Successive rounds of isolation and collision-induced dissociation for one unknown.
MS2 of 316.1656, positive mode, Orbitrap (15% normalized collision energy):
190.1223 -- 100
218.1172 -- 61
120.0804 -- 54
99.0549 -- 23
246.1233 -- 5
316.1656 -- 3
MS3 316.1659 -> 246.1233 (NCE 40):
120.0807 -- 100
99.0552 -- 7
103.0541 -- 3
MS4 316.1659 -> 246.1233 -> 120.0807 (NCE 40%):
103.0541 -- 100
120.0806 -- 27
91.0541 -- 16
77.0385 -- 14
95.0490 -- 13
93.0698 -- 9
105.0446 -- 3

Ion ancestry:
C17H22N3O3+ -(C4H6O)-> C13H16N3O2+ -(C5H6N2O2)-> C8H10N+
1. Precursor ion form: [M+H]+
2. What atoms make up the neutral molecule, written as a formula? C17H21N3O3
3. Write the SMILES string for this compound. Cc1cc(NC(=O)C(Cc2ccccc2)NC(=O)C(C)C)no1
